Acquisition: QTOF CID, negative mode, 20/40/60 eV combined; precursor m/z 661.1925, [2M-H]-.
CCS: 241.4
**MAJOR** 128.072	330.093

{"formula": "C16H17N3O3S", "fragments": "128.072 C6H10NO2-", "smiles": "CC1(C(=O)O)CCN(C(=O)Cc2csc(-c3cccnc3)n2)C1"}
